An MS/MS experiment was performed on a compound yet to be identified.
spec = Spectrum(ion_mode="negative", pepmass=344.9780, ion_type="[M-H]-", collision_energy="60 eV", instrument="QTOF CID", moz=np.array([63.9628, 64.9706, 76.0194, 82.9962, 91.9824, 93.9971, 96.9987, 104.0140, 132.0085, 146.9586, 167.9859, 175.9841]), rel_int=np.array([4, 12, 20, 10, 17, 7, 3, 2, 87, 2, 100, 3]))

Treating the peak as [M-H]- leaves a neutral of 344.9780 + 1.0073 = 345.9853 Da.
Against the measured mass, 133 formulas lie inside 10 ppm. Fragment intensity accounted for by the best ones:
C10H5ClF2N6O2S +0.4 ppm, 100%
C12H11ClN2O4S2 +1.2 ppm, 100%
C11H11N2O5PS2 +1.7 ppm, 100%
C15H4F2N2O4S -2.0 ppm, 100%
C10H7FN4O5S2 +3.1 ppm, 100%
C11H11N2O5PS2 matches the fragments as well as C12H11ClN2O4S2; still, the formula is C12H11ClN2O4S2 (+1.2 ppm, RDBE 8).
Interpretation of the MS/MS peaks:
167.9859 C7H3ClNO2-, loss of C5H7NO2S2
132.0085 C7H2NO2-, loss of C5H8ClNO2S2
93.9971 CH4NO2S-, loss of C11H6ClNO2S
91.9824 CH2NO2S-, loss of C11H8ClNO2S
82.9962 C4H3S-, loss of C8H7ClN2O4S
76.0194 C5H2N-, loss of C7H8ClNO4S2
64.9706 HO2S-, loss of C12H9ClN2O2S
The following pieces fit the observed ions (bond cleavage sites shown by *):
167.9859 *C(=O)Nc1ccc(Cl)cc1O
132.0085 *C(=O)Nc1ccc(*)cc1O
93.9971 *S(=O)(=O)NC
91.9824 *S(=O)(=O)NC
The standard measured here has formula C12H11ClN2O4S2 and structure CNS(=O)(=O)c1csc(C(=O)Nc2ccc(Cl)cc2O)c1.
